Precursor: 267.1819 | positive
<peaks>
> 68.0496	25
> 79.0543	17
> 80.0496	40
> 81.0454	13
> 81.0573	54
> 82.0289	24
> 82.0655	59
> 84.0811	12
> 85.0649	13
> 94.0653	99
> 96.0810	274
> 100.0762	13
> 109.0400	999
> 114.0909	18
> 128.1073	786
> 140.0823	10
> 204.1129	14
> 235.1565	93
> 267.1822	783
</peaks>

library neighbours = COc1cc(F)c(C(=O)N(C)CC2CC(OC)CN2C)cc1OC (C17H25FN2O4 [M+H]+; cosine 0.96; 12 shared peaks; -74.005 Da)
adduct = [M+H]+
neutral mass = 266.1743
candidate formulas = C13H22N4O2 (+1.3 ppm), C10H23FN4O3 (-3.0 ppm), C8H23ClN8 (+4.5 ppm), C11H27N2O3P (-4.9 ppm), C12H27ClN2O2 (-5.6 ppm); 6 CHNOPSFCl formulas within 10 ppm
formula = C13H22N4O2
rdbe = 5
groups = amide; methoxy; tertiary amine; pyrrolidine; pyrazole
smiles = COC1CC(CN(C)C(=O)c2cnn(C)c2)N(C)C1
instrument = Bruker timsTOF Pro 2
collision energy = 20/40/60 eV combined
ccs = 159.4
